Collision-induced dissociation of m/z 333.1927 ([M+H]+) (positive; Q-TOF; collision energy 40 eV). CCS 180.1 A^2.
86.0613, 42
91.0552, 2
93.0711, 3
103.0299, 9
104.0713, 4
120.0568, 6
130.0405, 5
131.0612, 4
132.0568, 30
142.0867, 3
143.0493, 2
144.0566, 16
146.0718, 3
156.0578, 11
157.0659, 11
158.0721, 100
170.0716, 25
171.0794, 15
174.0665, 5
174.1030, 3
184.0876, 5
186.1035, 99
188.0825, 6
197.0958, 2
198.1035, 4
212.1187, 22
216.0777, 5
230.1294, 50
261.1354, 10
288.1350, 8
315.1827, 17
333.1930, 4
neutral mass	332.1848
candidate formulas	C17H24N4O3 (+1.8 ppm), C15H29N2O4P (-3.2 ppm), C12H25ClN8O (+4.3 ppm), C15H21FN8 (-5.7 ppm), C13H20N10O (+9.8 ppm); 26 CHNOPSFCl formulas within 10 ppm
formula	C17H24N4O3
precursor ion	C17H25N4O3+
fragments	315.1827 C17H23N4O2+, 230.1294 C13H16N3O+, 212.1187 C13H14N3+, 186.1035 C11H12N3+, 170.0716 C10H8N3+, 158.0721 C9H8N3+, 132.0568 C7H6N3+, 86.0613 C4H8NO+
rdbe	8
smiles	c1cc(C#N)cc(N2CC(COCC(=O)N(C)C)OC(C)(C)C2)n1
name	2-{[4-(4-cyanopyridin-2-yl)-6,6-dimethylmorpholin-2-yl]methoxy}-N,N-dimethylacetamide
